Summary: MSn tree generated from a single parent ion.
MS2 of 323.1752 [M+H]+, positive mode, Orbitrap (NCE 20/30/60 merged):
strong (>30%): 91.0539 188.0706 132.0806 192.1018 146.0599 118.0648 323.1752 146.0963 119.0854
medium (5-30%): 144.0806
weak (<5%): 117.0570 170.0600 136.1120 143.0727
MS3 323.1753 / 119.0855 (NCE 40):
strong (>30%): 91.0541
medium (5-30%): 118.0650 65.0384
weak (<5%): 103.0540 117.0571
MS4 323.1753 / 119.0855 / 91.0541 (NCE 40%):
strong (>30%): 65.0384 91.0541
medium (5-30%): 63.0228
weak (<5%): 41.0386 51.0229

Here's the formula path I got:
C20H23N2O2+, minus C11H12N2O2 gives C9H11+, minus C2H4 gives C7H7+
FORMULA	C20H22N2O2
SMILES	C(C)(CNC(Cc1c[nH]c2ccccc12)C(=O)O)c1ccccc1
NAME	N-(2-phenylpropyl)tryptophan
